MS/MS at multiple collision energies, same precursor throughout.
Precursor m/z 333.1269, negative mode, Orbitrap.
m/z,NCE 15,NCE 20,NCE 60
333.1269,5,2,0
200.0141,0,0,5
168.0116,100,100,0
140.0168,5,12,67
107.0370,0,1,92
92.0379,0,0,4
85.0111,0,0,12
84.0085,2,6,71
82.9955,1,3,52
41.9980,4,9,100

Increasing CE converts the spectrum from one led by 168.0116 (C7H6NO2S-) to one led by 41.9980 (CNO-).
{"adduct": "[M-H]-", "fragments": "168.0116 C7H6NO2S-, 140.0168 C6H6NOS-, 107.0370 C6H5NO-, 85.0111 C4H5S-, 84.0085 C3H2NO2-, 82.9955 C4H3S-, 41.9980 CNO-", "formula": "C17H22N2O3S", "smiles": "CCCCOc1ccc(NC(=O)NCC(O)c2cccs2)cc1"}
